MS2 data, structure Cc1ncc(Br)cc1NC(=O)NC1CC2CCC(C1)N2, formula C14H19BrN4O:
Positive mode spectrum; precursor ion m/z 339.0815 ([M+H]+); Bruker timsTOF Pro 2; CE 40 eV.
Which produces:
s > 30 %:
93.071 [C7H9+]	110.097 [C7H12N+]	186.987 [C6H8BrN2+]	212.967 [C7H6BrN2O+]	229.993 [C7H9BrN3O+]
m 5–30 %:
77.040 [C6H5+]	82.066 [C5H8N+]	84.081 [C5H10N+]	91.055 [C7H7+]	108.069 [C6H8N2+]	127.124 [C7H15N2+]	322.056 [C14H17BrN3O+]
